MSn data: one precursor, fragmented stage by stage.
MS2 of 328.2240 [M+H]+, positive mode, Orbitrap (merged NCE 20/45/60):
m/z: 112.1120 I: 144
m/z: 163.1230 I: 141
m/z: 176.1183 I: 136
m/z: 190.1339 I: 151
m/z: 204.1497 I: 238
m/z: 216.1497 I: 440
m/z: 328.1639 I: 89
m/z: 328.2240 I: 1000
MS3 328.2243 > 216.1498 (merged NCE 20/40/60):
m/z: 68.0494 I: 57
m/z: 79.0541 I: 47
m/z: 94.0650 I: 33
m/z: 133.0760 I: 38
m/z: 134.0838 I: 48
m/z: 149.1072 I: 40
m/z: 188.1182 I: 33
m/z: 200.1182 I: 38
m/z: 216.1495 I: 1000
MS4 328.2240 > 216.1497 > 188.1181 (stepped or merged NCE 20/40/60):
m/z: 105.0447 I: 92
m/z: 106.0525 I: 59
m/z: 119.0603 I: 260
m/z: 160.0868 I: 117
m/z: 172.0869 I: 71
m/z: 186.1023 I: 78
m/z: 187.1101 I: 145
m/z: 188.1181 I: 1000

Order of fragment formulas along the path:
C17H26N7+ -(C4H8N4)-> C13H18N3+ -(C2H4)-> C11H14N3+
Q: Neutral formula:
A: C17H25N7
Q: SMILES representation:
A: Cc1nc(C2CC2)nc(N2CCN(CCn3ccnn3)CC2)c1C
